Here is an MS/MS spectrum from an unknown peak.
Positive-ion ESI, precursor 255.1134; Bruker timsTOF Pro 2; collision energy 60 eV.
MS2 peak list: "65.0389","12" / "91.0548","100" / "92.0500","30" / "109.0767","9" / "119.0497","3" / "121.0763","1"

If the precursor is [M+H]+, then M = 255.1134 - 1.0073 = 254.1061 Da.
10 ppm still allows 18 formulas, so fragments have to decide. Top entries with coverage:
C8H14N8S -0.4 ppm, 100%
C12H15FN2O3 -2.2 ppm, 100%
C15H14N2O2 +2.3 ppm, 100%
C10H15ClN6 +5.7 ppm, 100%
In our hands C15H14N2O2 and C8H14N8S covered the product ions equally; we went with C15H14N2O2 (+2.3 ppm, RDBE 10).
Fragments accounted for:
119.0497 C8H7O+, loss of C7H8N2O
109.0767 C6H9N2+, loss of C9H6O2
92.0500 C6H6N+, loss of C9H9NO2
91.0548 C7H7+, loss of C8H8N2O2; benzyl/tropylium
65.0389 C5H5+, loss of C10H10N2O2
Give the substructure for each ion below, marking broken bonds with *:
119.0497 *C1COc2ccccc21
109.0767 *Nc1cccc(C)n1
92.0500 *c1cccc(C)n1
Output: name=N-(6-methylpyridin-2-yl)-2,3-dihydro-1-benzofuran-3-carboxamide; formula=C15H14N2O2; smiles=c12ccccc1OCC2C(=O)Nc1cccc(C)n1
